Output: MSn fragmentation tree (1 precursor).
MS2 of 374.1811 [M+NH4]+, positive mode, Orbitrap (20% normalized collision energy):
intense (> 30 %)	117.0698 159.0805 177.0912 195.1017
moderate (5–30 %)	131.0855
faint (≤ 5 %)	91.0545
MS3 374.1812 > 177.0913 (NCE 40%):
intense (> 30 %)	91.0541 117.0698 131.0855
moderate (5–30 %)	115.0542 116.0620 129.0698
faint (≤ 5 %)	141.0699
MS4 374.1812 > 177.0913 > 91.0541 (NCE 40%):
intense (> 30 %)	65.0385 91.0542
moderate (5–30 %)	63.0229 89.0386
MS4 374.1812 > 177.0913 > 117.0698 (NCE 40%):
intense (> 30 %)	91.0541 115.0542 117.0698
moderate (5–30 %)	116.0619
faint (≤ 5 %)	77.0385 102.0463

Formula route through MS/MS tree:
C17H28NO8+ -(C6H15NO6)-> C11H13O2+ -(C4H6O2)-> C7H7+
C17H28NO8+ -(C6H15NO6)-> C11H13O2+ -(C2H4O2)-> C9H9+
1. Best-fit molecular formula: C17H24O8
2. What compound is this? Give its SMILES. O=C(O)CC(CCc1ccccc1)OC1OC(CO)C(O)C(O)C1O
3. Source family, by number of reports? Lamiaceae
